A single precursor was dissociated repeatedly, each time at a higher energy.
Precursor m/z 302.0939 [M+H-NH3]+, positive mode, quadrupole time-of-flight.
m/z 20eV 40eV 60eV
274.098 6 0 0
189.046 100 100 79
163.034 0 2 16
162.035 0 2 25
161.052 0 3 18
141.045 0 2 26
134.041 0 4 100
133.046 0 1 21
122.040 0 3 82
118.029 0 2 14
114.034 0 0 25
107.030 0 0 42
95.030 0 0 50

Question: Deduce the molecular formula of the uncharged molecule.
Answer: C15H15FN4O3
Question: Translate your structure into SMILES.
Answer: NC(=O)C1CC(O)CN1C(=O)c1cnn(-c2ccccc2F)c1
